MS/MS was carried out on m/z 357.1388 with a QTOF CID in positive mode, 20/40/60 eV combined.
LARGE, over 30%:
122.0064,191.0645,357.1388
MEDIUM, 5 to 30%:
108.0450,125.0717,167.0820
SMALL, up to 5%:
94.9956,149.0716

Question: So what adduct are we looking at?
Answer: [M+H]+
Question: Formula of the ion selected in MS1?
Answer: C18H21N4O2S+
Question: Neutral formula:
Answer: C18H20N4O2S
Question: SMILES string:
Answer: CC(=O)NCc1cc(OC2CCN(Cc3cc(C#N)cs3)C2)ccn1
